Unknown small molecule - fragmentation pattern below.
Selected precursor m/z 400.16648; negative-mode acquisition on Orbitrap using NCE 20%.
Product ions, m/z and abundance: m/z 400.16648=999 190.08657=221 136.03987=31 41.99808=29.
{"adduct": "[M-H]-", "diagnostic_ions": "41.99808 = cyanate", "formula": "C24H23N3O3", "rdbe": "15", "groups": "amide, benzene ring, pyridine", "smiles": "O=C(Nc1ccc(CNC(=O)c2ccccc2OCC2CC2)cc1)c1ccncc1"}
